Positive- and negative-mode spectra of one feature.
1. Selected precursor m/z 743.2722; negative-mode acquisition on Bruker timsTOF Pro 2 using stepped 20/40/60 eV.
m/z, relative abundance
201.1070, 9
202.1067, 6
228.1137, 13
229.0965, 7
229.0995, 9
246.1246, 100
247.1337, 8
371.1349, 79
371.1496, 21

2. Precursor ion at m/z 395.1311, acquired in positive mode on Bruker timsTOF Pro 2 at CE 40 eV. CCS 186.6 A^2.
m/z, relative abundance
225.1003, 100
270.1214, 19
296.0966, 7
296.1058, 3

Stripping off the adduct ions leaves 372.1397 from 743.2722 as [2M-H]-, 372.1419 from 395.1311 as [M+Na]+.
Formula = C16H19F3N4O3
Fragments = from the [2M-H]- precursor, 246.1246 C13H16N3O2-; 228.1137 C13H14N3O-
Smiles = O=C(CNc1cc(C(=O)NC2CC2)ccc1C)NC(=O)NCC(F)(F)F
Name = N-cyclopropyl-4-methyl-3-[(2-oxo-2-{[(2,2,2-trifluoroethyl)carbamoyl]amino}ethyl)amino]benzamide
